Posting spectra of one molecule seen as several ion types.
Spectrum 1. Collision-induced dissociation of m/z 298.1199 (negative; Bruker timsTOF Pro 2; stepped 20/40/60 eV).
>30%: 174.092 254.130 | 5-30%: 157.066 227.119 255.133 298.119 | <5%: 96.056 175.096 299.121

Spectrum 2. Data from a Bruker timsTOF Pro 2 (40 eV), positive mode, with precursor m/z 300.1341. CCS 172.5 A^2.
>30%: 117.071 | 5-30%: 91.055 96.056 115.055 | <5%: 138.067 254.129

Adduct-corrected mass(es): 299.1272 from 298.1199 as [M-H]-, 299.1268 from 300.1341 as [M+H]+.
{"formula": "C16H17N3O3", "fragments": "from the [M-H]- precursor, 254.130 C15H16N3O-, 174.092 C11H12NO-, 157.066 C11H9O-, 96.056 C4H6N3-", "smiles": "O=C(O)Cn1cc(NC(=O)CC2CCc3ccccc32)cn1"}
